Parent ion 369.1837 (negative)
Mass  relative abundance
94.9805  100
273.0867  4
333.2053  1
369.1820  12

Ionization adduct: [M+Cl]-
Formula: C20H30O4
Class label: Naphthofurans
Which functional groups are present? lactone, alcohol
Annotation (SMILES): CC1C2=CC(=O)OC2(O)CC2C1CCC1C(C)(C)CCC(O)C21C
Instrument: Orbitrap ID-X
Energy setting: 20% (normalized)
